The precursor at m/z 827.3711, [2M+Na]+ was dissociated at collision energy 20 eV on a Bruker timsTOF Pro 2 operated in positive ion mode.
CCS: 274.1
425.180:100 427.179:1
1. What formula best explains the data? C20H26N4O5
2. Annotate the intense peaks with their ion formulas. 425.180 C20H26N4NaO5+
